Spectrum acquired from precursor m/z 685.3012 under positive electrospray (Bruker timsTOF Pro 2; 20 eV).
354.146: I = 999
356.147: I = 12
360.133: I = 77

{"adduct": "[2M+Na]+", "formula": "C15H18FN7O"}
